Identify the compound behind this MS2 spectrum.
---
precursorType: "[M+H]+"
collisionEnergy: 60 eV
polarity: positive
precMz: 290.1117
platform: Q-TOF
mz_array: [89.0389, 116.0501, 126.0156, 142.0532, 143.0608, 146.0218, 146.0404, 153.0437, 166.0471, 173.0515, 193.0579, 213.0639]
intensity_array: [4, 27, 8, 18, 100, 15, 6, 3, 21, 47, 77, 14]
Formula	C12H14F3N3O2
Smiles	COC1CC(C(N)=O)N(c2cccc(C(F)(F)F)n2)C1
